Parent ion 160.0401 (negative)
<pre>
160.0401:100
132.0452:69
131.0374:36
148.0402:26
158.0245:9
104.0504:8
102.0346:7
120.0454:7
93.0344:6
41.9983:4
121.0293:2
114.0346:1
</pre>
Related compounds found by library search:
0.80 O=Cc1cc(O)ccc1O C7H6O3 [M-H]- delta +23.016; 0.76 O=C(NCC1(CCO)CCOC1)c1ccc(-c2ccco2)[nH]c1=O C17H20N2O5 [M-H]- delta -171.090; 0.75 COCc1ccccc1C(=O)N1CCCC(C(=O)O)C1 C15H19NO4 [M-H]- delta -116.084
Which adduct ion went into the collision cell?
[M-H]-
Formulas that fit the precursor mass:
C9H7NO2 (-1.9 ppm), C4H8ClN5 (+3.4 ppm)
Which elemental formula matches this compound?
C9H7NO2
Total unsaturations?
7
What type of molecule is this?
Hydroxyindoles
Compound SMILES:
O=Cc1c[nH]c2cccc(O)c12
Record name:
4-hydroxy-1H-indole-3-carbaldehyde
Documented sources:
Arabidopsis thaliana
Instrument:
Orbitrap ID-X, MSn scans merged into one pseudo-MS2
Which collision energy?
stepped or merged NCE 20/40/45/60
